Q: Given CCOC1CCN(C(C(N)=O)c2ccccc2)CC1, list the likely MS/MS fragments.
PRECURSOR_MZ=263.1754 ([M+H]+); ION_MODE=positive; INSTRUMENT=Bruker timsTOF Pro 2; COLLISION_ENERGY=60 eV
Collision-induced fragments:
| m/z | I | assignment |
| --- | --- | --- |
| 91.0555 | 1.00 | C7H7+ |
| 106.0663 | 0.72 | C7H8N+ |
| 79.0558 | 0.57 | C6H7+ |
| 77.0400 | 0.23 | C6H5+ |
| 118.0662 | 0.05 | C8H8N+ |
| 84.0819 | 0.04 | C5H10N+ |
Ion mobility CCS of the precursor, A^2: 161.1
